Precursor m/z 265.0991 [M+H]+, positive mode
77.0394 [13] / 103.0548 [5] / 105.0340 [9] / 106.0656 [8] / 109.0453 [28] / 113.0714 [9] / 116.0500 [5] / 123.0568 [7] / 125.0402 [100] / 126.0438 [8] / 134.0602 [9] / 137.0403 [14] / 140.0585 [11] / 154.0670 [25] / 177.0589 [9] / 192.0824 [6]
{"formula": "C13H13FN2O3", "fragments": "177.0589 C10H8FNO+; 154.0670 C8H9FNO+; 140.0585 C6H8N2O2+; 137.0403 C8H6FO+; 134.0602 C8H8NO+; 125.0402 C7H6FO+; 109.0453 C7H6F+; 105.0340 C7H5O+", "groups": "lactam, phenol, benzene ring, piperazine, aryl fluoride", "smiles": "O=C1NC2(CC2)C(=O)NC1Cc1ccc(O)c(F)c1", "instrument": "Bruker timsTOF Pro 2", "collision_energy": "40 eV", "ccs": "160.5"}
